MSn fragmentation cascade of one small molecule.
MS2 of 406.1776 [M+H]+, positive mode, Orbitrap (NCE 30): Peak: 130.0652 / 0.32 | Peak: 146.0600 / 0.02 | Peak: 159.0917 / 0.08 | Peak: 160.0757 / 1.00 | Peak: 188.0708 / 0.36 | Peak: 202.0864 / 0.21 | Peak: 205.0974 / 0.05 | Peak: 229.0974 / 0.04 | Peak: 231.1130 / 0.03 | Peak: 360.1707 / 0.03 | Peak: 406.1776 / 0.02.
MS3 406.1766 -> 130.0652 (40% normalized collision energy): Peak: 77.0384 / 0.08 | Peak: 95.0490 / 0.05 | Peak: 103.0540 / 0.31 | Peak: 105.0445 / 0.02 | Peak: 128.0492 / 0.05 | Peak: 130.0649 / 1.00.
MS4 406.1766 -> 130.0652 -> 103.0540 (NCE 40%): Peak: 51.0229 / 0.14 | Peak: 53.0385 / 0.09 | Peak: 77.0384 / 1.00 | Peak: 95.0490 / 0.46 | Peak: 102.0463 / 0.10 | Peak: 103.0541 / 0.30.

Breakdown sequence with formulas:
C23H24N3O4+ -(C14H16N2O4)-> C9H8N+ -(CHN)-> C8H7+
Question: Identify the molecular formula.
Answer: C23H23N3O4
Question: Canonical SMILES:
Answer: COc1ccc2c(ccn2CCC(=O)NC(Cc2c[nH]c3ccccc23)C(=O)O)c1
